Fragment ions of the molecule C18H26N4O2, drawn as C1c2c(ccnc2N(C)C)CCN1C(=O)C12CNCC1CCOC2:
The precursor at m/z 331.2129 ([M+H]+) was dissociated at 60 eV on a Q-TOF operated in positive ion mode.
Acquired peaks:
- s, above 30% of base peak: 91.055, 118.065, 120.080, 147.092, 149.108, 161.108, 163.124
- m, 5-30%: 79.054, 82.066, 94.065, 106.065, 117.058
CCS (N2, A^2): 200.7
